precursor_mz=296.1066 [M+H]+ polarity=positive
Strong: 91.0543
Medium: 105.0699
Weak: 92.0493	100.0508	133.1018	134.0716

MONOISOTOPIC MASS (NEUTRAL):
295.0991
Q: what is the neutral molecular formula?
C13H17N3O3S
Which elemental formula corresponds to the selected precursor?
C13H18N3O3S+
Unsaturation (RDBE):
7
Annotation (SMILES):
Cc1nc(NS(=O)(=O)c2ccccc2C(C)(C)C)no1
Instrument:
Bruker timsTOF Pro 2
Which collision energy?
40 eV
CCS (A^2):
165.0
